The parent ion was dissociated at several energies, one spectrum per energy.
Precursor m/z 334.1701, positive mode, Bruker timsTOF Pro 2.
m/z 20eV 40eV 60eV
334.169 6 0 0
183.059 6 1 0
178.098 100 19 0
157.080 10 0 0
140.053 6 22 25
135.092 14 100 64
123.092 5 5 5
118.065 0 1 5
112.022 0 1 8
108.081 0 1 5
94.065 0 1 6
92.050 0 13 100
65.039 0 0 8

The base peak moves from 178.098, C9H12N3O+, at the lowest energy to 92.050, C6H6N+, at the highest.
- Precursor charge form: [M+H]+
- Assign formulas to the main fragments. 178.098 C9H12N3O+, 157.080 C7H13N2S+, 140.053 C7H10NS+, 135.092 C8H11N2+, 92.050 C6H6N+
- Which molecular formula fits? C16H23N5OS
- Tentative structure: CCC(NC(=O)NCc1cccnc1N(C)C)c1nc(C)cs1
